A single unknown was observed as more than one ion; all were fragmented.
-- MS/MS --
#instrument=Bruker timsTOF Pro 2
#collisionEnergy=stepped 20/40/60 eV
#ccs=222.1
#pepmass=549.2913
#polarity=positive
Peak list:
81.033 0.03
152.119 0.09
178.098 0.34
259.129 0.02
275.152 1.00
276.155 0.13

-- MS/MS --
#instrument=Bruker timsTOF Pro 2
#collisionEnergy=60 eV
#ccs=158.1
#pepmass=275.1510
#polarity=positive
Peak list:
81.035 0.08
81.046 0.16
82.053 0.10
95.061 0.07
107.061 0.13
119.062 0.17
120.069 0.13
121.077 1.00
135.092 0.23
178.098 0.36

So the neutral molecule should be 274.1420 from 549.2913 as [2M+H]+, 274.1437 from 275.1510 as [M+H]+.
FORMULA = C14H18N4O2
FRAGMENTS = from the [2M+H]+ precursor, 275.152 C14H19N4O2+, 178.098 C9H12N3O+, 152.119 C8H14N3+, 81.033 C5H5O+
SMILES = O=C(NCc1ccoc1)NCC1CCn2ccnc2C1
